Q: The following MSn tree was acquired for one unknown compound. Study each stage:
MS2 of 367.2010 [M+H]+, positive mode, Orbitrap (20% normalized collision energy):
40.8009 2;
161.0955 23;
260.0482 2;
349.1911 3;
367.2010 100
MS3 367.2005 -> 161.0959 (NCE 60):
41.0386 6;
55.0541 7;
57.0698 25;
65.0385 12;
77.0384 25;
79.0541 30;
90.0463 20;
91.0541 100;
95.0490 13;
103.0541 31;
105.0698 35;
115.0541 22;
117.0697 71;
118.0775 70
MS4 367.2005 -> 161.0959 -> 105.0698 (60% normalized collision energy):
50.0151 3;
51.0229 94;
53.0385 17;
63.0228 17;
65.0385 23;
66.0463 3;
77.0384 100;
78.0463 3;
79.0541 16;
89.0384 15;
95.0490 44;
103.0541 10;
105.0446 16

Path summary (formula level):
C22H27N2O3+ -(C11H14N2O2)-> C11H13O+ -(C3H4O)-> C8H9+
Question: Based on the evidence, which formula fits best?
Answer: C22H26N2O3
Question: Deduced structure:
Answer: COc1ccc(NC(=O)c2ccc(C(C)(C)C)cc2)cc1N1CCCC1=O
